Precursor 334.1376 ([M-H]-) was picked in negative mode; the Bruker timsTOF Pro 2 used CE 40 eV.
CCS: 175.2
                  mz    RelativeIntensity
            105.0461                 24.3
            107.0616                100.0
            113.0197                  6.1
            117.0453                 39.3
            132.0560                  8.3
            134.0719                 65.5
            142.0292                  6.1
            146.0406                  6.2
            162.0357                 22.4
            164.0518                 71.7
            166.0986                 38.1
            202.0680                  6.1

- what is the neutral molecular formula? C17H19F2N3O2
- Contained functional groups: amide, methoxy, benzene ring, pyrrolidine, imidazole, aryl fluoride
- Annotated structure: COC1CC(c2ncc[nH]2)N(C(=O)CCc2cccc(F)c2F)C1
